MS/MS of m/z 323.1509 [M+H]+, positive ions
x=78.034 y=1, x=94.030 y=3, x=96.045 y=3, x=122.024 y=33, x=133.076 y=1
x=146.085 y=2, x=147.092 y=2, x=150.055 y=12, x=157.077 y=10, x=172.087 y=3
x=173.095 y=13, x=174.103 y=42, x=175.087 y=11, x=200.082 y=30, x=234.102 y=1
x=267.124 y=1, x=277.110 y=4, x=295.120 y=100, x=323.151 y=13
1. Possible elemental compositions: C18H18N4O2 (+2.0 ppm), C15H22ClF3N2 (+3.9 ppm), C13H24FN2O4P (-6.7 ppm); 39 CHNOPSFCl formulas within 10 ppm
2. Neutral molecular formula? C18H18N4O2
3. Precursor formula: C18H19N4O2+
4. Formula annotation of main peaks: 295.120 C16H15N4O2+, 200.082 C11H10N3O+, 174.103 C10H12N3+, 150.055 C8H8NO2+, 122.024 C6H4NO2+
5. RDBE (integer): 12
6. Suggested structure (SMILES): CCOc1ccc(C(=O)Nc2cccc(-c3nccn3C)c2)cn1
7. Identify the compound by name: 6-ethoxy-N-[3-(1-methyl-1H-imidazol-2-yl)phenyl]pyridine-3-carboxamide
8. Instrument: Bruker timsTOF Pro 2
9. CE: 40 eV
10. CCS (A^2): 187.8
